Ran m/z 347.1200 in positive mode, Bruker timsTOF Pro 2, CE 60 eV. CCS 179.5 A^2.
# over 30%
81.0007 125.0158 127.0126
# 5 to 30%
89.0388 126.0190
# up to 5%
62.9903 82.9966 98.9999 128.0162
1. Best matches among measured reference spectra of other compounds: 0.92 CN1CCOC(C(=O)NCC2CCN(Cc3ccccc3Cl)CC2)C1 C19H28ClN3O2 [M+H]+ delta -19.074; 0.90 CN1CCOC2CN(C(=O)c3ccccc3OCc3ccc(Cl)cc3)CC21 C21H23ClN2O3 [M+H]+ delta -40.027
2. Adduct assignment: [M+H]+
3. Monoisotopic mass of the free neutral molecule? 346.1118
4. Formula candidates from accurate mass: C15H23ClN2O3S (+2.7 ppm), C14H23N2O4PS (+3.2 ppm), C13H20ClFN6S (-4.5 ppm); 90 CHNOPSFCl formulas within 10 ppm
5. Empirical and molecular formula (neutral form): C15H23ClN2O3S
6. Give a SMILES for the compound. CCC(NC(=O)NC(C)CCS(C)(=O)=O)c1ccc(Cl)cc1
7. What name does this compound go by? 1-[1-(4-chlorophenyl)propyl]-3-(4-methanesulfonylbutan-2-yl)urea
